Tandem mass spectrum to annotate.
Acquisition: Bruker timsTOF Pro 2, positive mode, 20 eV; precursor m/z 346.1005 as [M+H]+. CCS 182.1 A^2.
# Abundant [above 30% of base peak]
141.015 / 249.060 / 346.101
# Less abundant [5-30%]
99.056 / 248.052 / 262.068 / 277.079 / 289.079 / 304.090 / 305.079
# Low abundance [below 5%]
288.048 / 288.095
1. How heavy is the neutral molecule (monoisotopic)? 345.0925
2. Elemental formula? C17H13F2N3O3
3. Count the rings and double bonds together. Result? 12
4. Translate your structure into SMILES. Cc1noc(COc2ccc(NC(=O)c3cc(F)ccc3F)cc2)n1
